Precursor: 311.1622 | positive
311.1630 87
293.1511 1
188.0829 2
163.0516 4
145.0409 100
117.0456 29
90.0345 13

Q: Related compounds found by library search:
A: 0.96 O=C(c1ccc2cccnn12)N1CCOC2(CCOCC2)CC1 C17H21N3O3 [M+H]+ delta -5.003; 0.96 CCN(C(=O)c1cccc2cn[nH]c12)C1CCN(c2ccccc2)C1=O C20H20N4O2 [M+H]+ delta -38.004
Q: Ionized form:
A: [M+H]+
Q: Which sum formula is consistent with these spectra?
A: C16H18N6O
Q: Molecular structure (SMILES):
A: CC(C)c1nnc2n1CCN(C(=O)c1cn3ccccc3n1)C2
Q: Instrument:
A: Bruker timsTOF Pro 2
Q: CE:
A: 20/40/60 eV combined
Q: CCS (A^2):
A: 177.2
